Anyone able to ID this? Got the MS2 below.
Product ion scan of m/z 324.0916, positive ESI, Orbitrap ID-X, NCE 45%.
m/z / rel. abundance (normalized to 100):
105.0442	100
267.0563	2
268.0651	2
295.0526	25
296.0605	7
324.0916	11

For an [M+H]+ ion, the uncharged species has mass 324.0916 - 1.0073 = 323.0843 Da.
formula_candidates=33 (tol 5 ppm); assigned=C16H13N5OS; error=+0.8 ppm; rdbe=13
Observed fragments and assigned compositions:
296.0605 C14H10N5OS+, loss of ethylene (C2H4)
295.0526 C14H9N5OS+, loss of C2H5
Bond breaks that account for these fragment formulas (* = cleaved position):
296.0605 *Oc1ccccc1-c1nn2c(-c3ccncc3)nnc2s1
295.0526 *Oc1ccccc1-c1nn2c(-c3ccncc3)nnc2s1
The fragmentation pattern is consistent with CCOc1ccccc1-c1nn2c(-c3ccncc3)nnc2s1, formula C16H13N5OS.
